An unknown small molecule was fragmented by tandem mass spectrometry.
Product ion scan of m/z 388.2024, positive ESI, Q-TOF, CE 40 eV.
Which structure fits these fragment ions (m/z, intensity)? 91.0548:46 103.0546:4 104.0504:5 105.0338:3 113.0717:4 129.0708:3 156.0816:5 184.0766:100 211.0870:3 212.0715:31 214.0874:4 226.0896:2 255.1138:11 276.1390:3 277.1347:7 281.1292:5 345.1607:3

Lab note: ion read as [M+H]+, so M = 388.2024 - 1.0073 = 387.1951 Da.
Of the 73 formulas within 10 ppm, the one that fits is C24H25N3O2 (+1.2 ppm, RDBE 14).
Annotated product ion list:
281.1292 C17H17N2O2+, loss of C7H9N
255.1138 C15H15N2O2+, loss of C9H11N
212.0715 C13H10NO2+, loss of C11H16N2
184.0766 C12H10NO+, loss of C12H16N2O
156.0816 C11H10N+, loss of C13H16N2O2
104.0504 C7H6N+, loss of C17H20N2O2
91.0548 C7H7+, loss of C17H19N3O2; benzyl/tropylium
With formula C24H25N3O2, the structure that explains the spectrum is C1CN(C(=O)c2nc(-c3ccccc3)oc2C2CC2)CCN1Cc1ccccc1.
